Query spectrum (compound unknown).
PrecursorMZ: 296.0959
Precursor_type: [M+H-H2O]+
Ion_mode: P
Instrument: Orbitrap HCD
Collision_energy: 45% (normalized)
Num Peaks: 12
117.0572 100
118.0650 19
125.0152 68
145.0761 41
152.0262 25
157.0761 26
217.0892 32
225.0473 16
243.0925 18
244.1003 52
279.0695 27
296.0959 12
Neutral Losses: H3N (ammonia) to 279.0695
Formula: C17H16ClN3O
Smiles: NCC(O)(c1ccc(Cl)cc1)c1ccc(-c2cn[nH]c2)cc1
